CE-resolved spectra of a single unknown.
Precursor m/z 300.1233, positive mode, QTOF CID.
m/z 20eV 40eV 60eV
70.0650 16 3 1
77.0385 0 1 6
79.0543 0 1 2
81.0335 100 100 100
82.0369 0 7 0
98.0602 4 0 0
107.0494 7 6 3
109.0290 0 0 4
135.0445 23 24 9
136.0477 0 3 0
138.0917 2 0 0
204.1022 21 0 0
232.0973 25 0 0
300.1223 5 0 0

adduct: [M+H]+
formula: C17H17NO4
smiles: O=C(C1COc2ccccc2O1)N(Cc1ccco1)C1CC1
